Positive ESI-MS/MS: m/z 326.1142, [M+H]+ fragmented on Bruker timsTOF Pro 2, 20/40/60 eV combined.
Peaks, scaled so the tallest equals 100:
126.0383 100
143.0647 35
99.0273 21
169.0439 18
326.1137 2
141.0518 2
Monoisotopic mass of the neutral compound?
325.1060
Annotated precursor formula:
C15H18F2N3OS+
Which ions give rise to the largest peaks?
169.0439 C7H9N2OS+
Determine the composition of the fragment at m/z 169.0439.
C7H9N2OS+
How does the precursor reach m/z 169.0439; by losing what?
C8H9F2N
Molecular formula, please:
C15H17F2N3OS
Ring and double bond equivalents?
8
Functional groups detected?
urea; benzene ring; thiazole; aryl fluoride
Top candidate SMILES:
CCc1cnc(CNC(=O)NCCc2cc(F)cc(F)c2)s1
